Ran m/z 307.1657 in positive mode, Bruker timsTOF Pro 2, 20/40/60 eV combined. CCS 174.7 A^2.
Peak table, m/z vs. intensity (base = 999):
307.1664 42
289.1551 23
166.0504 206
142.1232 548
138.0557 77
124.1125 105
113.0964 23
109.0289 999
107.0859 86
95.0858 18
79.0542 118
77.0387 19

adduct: [M+H]+
neutral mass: 306.1580
precursor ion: C16H23N2O4+
fragments: 166.0504 C8H8NO3+, 142.1232 C8H16NO+, 124.1125 C8H14N+, 109.0289 C6H5O2+, 79.0542 C6H7+
formula: C16H22N2O4
rdbe: 7
groups: amide, alcohol, pyrrolidine, furan
smiles: Cc1occc1C(=O)NCC(=O)N1CCC(O)C12CCCC2
name: N-(2-{4-hydroxy-1-azaspiro[4.4]nonan-1-yl}-2-oxoethyl)-2-methylfuran-3-carboxamide
